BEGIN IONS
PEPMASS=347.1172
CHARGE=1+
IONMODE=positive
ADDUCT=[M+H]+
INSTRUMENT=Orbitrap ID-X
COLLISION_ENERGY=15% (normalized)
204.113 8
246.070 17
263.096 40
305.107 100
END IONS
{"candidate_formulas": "C16H18N4O3S (-0.1 ppm), C12H23FO8S (+0.5 ppm), C13H22ClF3N2OS (+1.7 ppm), C9H21ClFN6O3P (+4.0 ppm); 45 CHNOPSFCl formulas within 5 ppm", "formula": "C16H18N4O3S", "fragments": "305.107 C14H17N4O2S+, 263.096 C12H15N4OS+, 246.070 C12H12N3OS+", "rdbe": "10", "smiles": "CC(=O)NC1=NN(C(C)=O)C2(S1)C(=O)N(C)c1c(C)cc(C)cc12"}
